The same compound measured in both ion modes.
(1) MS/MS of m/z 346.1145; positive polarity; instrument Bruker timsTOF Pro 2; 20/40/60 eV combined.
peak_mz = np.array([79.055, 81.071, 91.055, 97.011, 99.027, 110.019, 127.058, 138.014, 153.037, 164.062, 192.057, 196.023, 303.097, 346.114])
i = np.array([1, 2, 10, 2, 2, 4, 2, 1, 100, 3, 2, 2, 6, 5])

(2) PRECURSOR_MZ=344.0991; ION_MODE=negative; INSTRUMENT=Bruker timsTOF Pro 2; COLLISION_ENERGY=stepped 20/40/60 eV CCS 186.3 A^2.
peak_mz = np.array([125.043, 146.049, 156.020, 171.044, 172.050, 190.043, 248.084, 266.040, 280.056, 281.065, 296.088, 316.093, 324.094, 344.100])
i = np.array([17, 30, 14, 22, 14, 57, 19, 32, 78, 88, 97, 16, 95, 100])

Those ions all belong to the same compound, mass 345.1072 from 346.1145 as [M+H]+, 345.1064 from 344.0991 as [M-H]-.
Formula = C16H16FN5OS
Fragments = from the [M+H]+ precursor, 153.037 C8H9OS+
Name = 4-ethyl-N-[2-fluoro-5-(5-methyl-1H-1,2,3,4-tetrazol-1-yl)phenyl]-5-methylthiophene-2-carboxamide
Smiles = n1(-c2ccc(F)c(NC(=O)c3cc(CC)c(C)s3)c2)nnnc1C
